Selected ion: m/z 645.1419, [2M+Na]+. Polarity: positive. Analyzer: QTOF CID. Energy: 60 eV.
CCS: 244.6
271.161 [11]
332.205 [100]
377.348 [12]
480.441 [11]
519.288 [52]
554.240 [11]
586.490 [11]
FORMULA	C13H17N3O2S2
